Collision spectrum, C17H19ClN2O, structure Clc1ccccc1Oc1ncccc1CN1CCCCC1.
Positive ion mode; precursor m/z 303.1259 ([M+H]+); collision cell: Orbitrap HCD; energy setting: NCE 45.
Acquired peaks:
84.0807 = 3 C5H10N+ / 154.0652 = 2 C11H8N+ /
155.0729 = 8 C11H9N+ / 182.0601 = 16 C12H8NO+ /
183.0679 = 28 / 190.0418 = 4 C11H9ClN+ /
218.0369 = 100 C12H9ClNO+ / 303.1261 = 3 C17H20ClN2O+
